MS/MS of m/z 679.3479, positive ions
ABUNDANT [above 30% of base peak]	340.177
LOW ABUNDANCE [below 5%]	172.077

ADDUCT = [2M+H]+
FORMULA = C18H21N5O2
SMILES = c12ccccc1cc(C(=O)N1CCC(c3nc(=O)[nH][nH]3)CC1)n2CC
NAME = 5-[1-(1-ethyl-1H-indole-2-carbonyl)piperidin-4-yl]-2,3-dihydro-1H-1,2,4-triazol-3-one
INSTRUMENT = Bruker timsTOF Pro 2
COLLISION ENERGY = 20 eV
CCS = 242.7
